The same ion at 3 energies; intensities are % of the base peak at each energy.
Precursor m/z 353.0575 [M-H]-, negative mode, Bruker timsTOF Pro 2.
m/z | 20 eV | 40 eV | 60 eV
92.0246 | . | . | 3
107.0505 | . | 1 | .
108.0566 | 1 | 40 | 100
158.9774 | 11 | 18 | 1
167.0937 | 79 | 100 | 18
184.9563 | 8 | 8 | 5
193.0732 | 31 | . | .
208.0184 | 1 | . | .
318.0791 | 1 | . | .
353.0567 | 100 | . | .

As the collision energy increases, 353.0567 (C15H15Cl2N4O2-) gives way to 108.0566 (C5H6N3-) as the dominant ion.
Assigned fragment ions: 193.0732 C8H9N4O2-; 167.0937 C7H11N4O-; 158.9774 C7H5Cl2-; 108.0566 C5H6N3-. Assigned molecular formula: C15H16Cl2N4O2. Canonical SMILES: O=C(Cc1cc(Cl)ccc1Cl)NCC1CCC(c2ncn[nH]2)O1.
